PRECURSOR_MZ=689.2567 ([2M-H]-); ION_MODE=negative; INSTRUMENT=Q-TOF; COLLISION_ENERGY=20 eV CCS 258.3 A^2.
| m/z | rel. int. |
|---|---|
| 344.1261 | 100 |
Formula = C17H19N3O5
Fragments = 344.1261 C17H18N3O5-
